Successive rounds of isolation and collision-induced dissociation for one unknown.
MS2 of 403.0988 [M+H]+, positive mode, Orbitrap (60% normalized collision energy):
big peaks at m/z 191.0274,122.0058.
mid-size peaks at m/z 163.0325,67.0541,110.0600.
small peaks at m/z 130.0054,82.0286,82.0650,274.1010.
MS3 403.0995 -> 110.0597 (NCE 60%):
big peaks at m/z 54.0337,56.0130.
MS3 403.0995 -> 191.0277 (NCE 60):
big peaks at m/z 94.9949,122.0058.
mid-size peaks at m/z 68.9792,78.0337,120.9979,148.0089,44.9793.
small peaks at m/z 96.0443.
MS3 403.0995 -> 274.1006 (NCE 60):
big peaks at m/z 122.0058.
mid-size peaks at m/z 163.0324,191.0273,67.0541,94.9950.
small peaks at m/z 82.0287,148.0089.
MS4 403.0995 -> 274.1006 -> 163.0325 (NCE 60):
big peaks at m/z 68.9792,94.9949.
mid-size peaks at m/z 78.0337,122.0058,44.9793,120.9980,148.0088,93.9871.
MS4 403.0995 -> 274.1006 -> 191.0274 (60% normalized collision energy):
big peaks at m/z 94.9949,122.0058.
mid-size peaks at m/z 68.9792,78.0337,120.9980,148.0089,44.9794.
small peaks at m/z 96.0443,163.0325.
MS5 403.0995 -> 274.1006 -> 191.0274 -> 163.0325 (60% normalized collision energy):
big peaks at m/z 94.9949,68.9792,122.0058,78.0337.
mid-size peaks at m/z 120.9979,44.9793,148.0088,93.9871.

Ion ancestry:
C19H20ClN4O2S+ -(C13H12ClN3OS)-> C6H8NO+
C19H20ClN4O2S+ -(C10H13ClN2O)-> C9H7N2OS+
C19H20ClN4O2S+ -(C5H4ClNO)-> C14H16N3OS+ -(C6H9NO)-> C8H7N2S+
C19H20ClN4O2S+ -(C5H4ClNO)-> C14H16N3OS+ -(C5H9N)-> C9H7N2OS+ -(CO)-> C8H7N2S+
Question: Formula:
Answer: C19H19ClN4O2S
Question: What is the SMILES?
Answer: Cn1nc(-c2cccs2)cc1C(=O)N1CCCC(Oc2ccncc2Cl)C1
